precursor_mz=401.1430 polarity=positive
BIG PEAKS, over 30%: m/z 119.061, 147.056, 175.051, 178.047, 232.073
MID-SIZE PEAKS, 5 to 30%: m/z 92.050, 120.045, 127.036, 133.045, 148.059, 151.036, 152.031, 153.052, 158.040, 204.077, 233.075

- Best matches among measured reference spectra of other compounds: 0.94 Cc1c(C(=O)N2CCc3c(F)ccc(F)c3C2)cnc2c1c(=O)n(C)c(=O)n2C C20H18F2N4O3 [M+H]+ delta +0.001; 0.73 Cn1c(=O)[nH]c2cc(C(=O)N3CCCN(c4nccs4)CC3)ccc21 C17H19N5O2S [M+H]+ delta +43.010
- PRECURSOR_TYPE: [M+H]+
- Chemical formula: C20H18F2N4O3
- Give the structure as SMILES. Cc1c(C(=O)N2CCc3cc(F)c(F)cc3C2)cnc2c1c(=O)n(C)c(=O)n2C
- Which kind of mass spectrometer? Bruker timsTOF Pro 2
- CE: 60 eV
- Collision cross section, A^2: 196.7
